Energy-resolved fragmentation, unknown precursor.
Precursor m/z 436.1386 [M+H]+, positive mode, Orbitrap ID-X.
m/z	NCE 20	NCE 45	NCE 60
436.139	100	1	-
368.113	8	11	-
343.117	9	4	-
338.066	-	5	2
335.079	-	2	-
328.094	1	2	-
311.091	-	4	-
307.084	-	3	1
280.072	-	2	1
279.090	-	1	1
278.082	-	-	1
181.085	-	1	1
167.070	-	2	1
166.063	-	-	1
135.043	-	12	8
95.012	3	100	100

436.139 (C24H22NO7+) is most intense at low collision energy but is overtaken by 95.012 (C5H3O2+) at high collision energy.
Fragments: 368.113 C20H18NO6+, 135.043 C8H7O2+, 95.012 C5H3O2+
Formula: C24H21NO7
Smiles: COc1cc(-c2c(NC(=O)c3ccco3)oc3c(C)cccc3c2=O)cc(OC)c1OC
